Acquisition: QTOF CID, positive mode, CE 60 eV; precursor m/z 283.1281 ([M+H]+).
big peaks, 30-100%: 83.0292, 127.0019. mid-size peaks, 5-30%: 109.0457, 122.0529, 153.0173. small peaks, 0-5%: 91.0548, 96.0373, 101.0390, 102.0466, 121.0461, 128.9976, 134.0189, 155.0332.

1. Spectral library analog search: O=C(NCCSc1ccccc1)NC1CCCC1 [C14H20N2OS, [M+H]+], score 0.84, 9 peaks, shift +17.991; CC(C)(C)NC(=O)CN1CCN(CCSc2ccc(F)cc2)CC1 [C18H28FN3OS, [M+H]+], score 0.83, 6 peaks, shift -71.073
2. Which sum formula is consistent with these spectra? C14H19FN2OS
3. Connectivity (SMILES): N1(CCSc2ccccc2F)CCC(C(N)=O)CC1
4. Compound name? 1-{2-[(2-fluorophenyl)sulfanyl]ethyl}piperidine-4-carboxamide
